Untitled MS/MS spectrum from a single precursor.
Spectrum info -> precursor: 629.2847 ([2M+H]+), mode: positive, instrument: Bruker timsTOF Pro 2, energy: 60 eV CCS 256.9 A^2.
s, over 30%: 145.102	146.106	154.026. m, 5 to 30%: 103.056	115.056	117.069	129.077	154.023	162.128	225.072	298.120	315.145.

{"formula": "C16H18N4O3", "smiles": "CCC1c2ccccc2CCN1C(=O)c1[nH]c(=O)[nH]c(=O)c1N"}
